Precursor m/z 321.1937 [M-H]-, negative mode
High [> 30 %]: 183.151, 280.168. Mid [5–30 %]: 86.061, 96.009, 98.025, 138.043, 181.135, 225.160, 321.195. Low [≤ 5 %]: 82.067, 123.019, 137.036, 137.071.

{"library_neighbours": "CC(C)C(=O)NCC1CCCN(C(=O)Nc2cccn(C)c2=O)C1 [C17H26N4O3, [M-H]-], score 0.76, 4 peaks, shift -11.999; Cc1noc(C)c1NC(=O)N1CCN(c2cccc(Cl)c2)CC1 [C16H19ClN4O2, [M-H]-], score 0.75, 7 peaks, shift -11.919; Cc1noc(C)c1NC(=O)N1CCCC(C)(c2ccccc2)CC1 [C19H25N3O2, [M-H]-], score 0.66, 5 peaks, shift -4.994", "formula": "C16H26N4O3", "fragments": "280.168 C14H22N3O3-; 183.151 C10H19N2O-; 86.061 C4H8NO-", "neutral_losses": "C2H3N (acetonitrile) to 280.168", "smiles": "Cc1noc(C)c1NC(=O)N1CCCC(CNC(=O)C(C)C)C1", "name": "N-(3,5-dimethyl-1,2-oxazol-4-yl)-3-[(2-methylpropanamido)methyl]piperidine-1-carboxamide", "instrument": "Bruker timsTOF Pro 2", "collision_energy": "stepped 20/40/60 eV", "ccs": "177.8"}
